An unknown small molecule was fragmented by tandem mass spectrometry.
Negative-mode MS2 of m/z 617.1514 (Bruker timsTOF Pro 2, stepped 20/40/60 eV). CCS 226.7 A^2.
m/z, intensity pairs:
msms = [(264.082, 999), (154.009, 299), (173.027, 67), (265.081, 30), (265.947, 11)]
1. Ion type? [2M-H]-
2. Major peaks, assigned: 173.027 C7H9O3S-; 154.009 C5H4N3OS-
3. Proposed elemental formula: C13H15N3O4S
4. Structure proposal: O=C(O)Cc1ccc(S(=O)(=O)Nc2cc(C)n(C)n2)cc1
